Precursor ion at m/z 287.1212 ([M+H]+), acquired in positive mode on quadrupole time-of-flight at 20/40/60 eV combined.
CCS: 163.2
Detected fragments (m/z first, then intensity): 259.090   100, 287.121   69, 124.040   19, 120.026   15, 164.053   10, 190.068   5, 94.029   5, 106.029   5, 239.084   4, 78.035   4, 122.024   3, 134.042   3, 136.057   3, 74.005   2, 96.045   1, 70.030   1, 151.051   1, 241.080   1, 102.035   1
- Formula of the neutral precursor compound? C13H16F2N2O3
- Which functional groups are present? amide, pyridine
- Structure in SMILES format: CCOc1ccc(C(=O)N2CCOCC(F)(F)C2)cn1
